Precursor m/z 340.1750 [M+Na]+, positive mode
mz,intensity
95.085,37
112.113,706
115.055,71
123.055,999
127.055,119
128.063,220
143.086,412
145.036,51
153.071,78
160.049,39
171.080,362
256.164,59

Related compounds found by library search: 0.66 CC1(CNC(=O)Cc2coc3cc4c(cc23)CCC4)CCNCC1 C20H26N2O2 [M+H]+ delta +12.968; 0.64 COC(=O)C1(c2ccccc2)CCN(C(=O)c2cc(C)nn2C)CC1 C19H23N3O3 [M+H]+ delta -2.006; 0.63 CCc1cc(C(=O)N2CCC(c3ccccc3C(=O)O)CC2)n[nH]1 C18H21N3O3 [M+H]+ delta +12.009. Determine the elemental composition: C16H23N5O2. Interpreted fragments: 160.049 C6H7N3NaO+, 123.055 C6H7N2O+, 112.113 C7H14N+. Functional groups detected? amide; pyrazole. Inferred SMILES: Cc1nc(C2(NC(=O)c3n[nH]c(C)c3C)CCCCCC2)no1. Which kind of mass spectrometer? Bruker timsTOF Pro 2. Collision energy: 40 eV. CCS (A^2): 186.5.
